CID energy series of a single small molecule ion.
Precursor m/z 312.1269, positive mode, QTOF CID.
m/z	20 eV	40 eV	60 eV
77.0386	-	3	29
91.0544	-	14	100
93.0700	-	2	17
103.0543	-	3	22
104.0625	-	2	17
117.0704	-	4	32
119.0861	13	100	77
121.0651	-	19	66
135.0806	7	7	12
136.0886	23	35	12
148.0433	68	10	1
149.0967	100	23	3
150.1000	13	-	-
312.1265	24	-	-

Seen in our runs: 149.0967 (C10H13O+) tops the low-energy scan, 91.0544 (C7H7+) tops the high-energy scan.
ADDUCT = [M+H]+
FRAGMENTS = 149.0967 C10H13O+; 148.0433 C5H10NO2S+; 136.0886 C9H12O+; 135.0806 C9H11O+; 121.0651 C8H9O+; 119.0861 C9H11+; 117.0704 C9H9+; 104.0625 C8H8+
FORMULA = C15H21NO4S
SMILES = Cc1cc(C)c(OCC(=O)NC2CCS(=O)(=O)C2)c(C)c1
